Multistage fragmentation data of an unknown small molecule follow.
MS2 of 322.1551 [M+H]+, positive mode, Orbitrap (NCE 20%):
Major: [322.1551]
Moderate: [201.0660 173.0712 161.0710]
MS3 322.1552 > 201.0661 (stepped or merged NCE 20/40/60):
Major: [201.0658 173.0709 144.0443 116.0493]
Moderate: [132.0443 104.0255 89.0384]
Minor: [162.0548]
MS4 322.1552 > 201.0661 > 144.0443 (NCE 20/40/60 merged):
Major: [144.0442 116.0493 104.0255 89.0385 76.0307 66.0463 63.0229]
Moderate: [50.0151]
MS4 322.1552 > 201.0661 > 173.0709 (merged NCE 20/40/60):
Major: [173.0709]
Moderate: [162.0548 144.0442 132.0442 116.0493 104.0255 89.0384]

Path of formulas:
C19H20N3O2+ -(C8H11N)-> C11H9N2O2+ -(C2H3NO)-> C9H6NO+
C19H20N3O2+ -(C8H11N)-> C11H9N2O2+ -(CO)-> C10H9N2O+
{"formula": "C19H19N3O2", "smiles": "c1ccc2c(OCC(=O)Nc3ccccc3CC)nc(C)nc2c1"}
